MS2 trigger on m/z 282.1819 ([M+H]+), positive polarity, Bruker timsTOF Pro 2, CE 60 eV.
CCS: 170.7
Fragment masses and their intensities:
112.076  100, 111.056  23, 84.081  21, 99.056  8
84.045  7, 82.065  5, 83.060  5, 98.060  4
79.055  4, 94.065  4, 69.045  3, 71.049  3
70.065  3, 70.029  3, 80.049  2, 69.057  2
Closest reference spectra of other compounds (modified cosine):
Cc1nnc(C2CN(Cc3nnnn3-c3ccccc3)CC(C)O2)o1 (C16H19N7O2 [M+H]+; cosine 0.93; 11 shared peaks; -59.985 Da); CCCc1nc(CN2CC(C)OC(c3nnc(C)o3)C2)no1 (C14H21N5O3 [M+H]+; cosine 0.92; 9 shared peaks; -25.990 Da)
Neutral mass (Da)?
281.1739
Proposed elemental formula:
C14H23N3O3
Formula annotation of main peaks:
112.076 C6H10NO+; 111.056 C5H7N2O+; 99.056 C4H7N2O+; 98.060 C5H8NO+; 84.081 C5H10N+; 84.045 C4H6NO+; 83.060 C4H7N2+; 82.065 C5H8N+
Which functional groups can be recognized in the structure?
alcohol; tertiary amine; morpholine
Suggested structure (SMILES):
N1(CCC2(O)CCC2)CC(C)OC(c2nnc(C)o2)C1
